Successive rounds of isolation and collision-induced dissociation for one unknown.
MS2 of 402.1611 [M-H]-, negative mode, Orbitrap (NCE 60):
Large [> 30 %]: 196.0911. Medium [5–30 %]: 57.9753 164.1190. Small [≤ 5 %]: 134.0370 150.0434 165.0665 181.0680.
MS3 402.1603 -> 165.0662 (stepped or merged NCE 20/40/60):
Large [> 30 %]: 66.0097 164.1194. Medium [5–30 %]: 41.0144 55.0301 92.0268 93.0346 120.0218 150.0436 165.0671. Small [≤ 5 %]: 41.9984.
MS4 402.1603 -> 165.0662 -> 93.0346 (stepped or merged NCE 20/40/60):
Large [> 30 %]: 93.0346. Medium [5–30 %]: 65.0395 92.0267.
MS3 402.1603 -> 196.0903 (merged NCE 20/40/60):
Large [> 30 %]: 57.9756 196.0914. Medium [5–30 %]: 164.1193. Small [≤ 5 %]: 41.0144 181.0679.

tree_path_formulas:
C19H24N5O3S- -(C11H15N3OS)-> C8H9N2O2- -(C2H4N2O)-> C6H5O-
C19H24N5O3S- -(C10H10N2O3)-> C9H14N3S-
formula: C19H25N5O3S
smiles: n1(C)c(SCC(=O)NNC(=O)c2ccc(OC)cc2)nnc1C1CCCCC1
